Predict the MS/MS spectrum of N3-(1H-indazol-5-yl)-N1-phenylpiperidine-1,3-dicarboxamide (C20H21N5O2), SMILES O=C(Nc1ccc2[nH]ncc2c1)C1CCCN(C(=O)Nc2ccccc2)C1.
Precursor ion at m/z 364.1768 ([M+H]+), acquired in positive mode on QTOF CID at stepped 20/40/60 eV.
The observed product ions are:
+++ >30%:
84.0817, 271.1199
++ 5-30%:
112.0762, 132.0562, 146.0714, 172.0514, 186.0671, 228.1140, 231.1134, 364.1776
+ <5%:
105.0452, 134.0719, 160.0512, 168.0563, 227.1300, 243.1248
CCS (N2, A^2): 193.7
